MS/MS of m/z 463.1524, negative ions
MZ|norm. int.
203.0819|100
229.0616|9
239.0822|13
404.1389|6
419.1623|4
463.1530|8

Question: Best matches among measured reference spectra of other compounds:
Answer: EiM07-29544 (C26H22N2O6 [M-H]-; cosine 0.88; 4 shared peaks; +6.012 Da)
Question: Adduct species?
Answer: [M-H]-
Question: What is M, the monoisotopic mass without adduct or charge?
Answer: 464.1584
Question: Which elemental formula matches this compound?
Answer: C25H24N2O7
Question: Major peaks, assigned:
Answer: 419.1623 C24H23N2O5-; 404.1389 C23H20N2O5-; 229.0616 C12H9N2O3-
Question: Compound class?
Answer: Carboxylic acids and derivatives
Question: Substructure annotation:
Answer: carboxylic acid, amide, methoxy, benzene ring, indole
Question: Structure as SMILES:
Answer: COc1cc2oc(=O)c(CC(=O)NC(Cc3c[nH]c4ccccc34)C(=O)O)c(C)c2cc1OC
Question: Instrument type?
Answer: Orbitrap ID-X
Question: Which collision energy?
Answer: 20% (normalized)
